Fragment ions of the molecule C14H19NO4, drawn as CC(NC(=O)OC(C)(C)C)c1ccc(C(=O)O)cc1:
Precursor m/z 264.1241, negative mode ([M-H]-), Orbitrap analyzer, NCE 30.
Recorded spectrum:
+++ >30%: 146.0603 [C9H8NO-], 164.0707 [C9H10NO2-], 208.0604 [C10H10NO4-], 220.1332 [C13H18NO2-], 264.1230 [C14H18NO4-]
++ 5-30%: 41.9980 [CNO-], 121.0289 [C7H5O2-]
